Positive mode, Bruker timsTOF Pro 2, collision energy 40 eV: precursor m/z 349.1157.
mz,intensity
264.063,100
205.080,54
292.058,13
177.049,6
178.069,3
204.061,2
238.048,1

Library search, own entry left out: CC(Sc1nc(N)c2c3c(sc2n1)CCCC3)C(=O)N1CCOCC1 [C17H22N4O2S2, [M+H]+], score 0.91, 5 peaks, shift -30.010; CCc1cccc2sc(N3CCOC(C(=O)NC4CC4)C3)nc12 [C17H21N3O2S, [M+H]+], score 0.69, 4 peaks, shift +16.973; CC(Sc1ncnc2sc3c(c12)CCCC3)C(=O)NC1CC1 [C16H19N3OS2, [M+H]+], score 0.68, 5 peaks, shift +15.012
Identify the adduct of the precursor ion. [M+H]+
Possible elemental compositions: C16H20N4OS2 (+1.6 ppm), C12H21Cl2F3N4 (-3.2 ppm), C14H24Cl2F2O3 (+3.9 ppm), C13H18F2N4O3S (+4.8 ppm); 95 CHNOPSFCl formulas within 10 ppm
Q: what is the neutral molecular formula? C16H20N4OS2
Interpreted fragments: 292.058 C13H14N3OS2+, 264.063 C12H14N3S2+
Which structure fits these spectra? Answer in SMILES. CC(Sc1nc(N)c2c3c(sc2n1)CCCC3)C(=O)NC1CC1
